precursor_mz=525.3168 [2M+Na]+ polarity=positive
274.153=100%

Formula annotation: C13H21N3O2. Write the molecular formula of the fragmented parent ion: C26H42N6NaO4+. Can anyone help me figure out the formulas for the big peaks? 274.153 C13H21N3NaO2+. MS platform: Bruker timsTOF Pro 2. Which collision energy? 20 eV. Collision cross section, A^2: 239.6.
